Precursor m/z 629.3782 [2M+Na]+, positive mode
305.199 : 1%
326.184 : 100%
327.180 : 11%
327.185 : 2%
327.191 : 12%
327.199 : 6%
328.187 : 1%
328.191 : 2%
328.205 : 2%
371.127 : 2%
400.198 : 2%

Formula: C17H25N3O2
Precursor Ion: C34H50N6NaO4+
Instrument: Bruker timsTOF Pro 2
Collision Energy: 20 eV
Ccs: 251.3
